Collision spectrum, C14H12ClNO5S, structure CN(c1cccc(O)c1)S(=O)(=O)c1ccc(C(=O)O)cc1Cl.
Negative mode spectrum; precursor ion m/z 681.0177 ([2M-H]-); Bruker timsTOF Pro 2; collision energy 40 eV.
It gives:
**major (> 30 %)** 260.039, 340.006
**moderate (5–30 %)** 196.077, 240.067
**minor (≤ 5 %)** 276.043
CCS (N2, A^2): 228.5
